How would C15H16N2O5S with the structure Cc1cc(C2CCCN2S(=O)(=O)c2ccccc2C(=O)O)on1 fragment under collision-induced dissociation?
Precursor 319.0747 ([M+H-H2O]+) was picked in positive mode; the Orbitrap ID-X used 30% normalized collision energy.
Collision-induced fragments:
53.039; I=52 C4H5+
67.054; I=72
81.033; I=234 C5H5O+
82.029; I=53 C4H4NO+
95.049; I=58 C6H7O+
136.076; I=999 C8H10NO+
162.974; I=875
180.984; I=952
196.006; I=59 C8H6NO3S+
198.995; I=60
